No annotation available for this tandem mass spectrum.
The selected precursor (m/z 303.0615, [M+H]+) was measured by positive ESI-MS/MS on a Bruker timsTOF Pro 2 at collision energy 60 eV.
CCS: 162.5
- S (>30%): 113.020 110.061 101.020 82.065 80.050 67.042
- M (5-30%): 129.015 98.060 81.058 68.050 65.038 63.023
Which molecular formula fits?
C12H12F2N2O3S
Write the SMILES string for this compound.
CCc1cnc(CNS(=O)(=O)c2ccc(F)cc2F)o1
